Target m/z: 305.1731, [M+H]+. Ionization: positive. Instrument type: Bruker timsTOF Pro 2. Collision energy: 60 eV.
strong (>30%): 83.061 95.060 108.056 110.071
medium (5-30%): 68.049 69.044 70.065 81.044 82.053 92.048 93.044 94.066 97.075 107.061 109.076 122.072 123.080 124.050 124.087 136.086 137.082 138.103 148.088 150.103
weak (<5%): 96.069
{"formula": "C14H20N6O2", "fragments": "150.103 C8H12N3+, 136.086 C7H10N3+, 124.050 C5H6N3O+, 122.072 C6H8N3+, 110.071 C5H8N3+, 108.056 C5H6N3+, 95.060 C5H7N2+, 83.061 C4H7N2+", "groups": "lactam, tertiary amine, piperazine, pyrazole", "smiles": "CCc1noc(C(C)N2CCN(c3cnn(C)c3)C(=O)C2)n1"}
